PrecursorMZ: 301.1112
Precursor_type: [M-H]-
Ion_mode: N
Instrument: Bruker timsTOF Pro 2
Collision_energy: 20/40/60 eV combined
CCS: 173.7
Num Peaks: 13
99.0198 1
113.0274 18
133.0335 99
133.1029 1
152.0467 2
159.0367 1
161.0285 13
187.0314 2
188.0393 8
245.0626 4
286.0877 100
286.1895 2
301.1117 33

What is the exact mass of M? 302.1179
Empirical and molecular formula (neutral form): C15H15FN4O2
What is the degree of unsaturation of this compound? 10
Contained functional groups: amide; methoxy; benzene ring; indole; pyrazole; aryl fluoride
SMILES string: COc1c(NC(=O)c2cc3c(F)cccc3[nH]2)c(C)nn1C
Substance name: 4-fluoro-N-(5-methoxy-1,3-dimethyl-1H-pyrazol-4-yl)-1H-indole-2-carboxamide
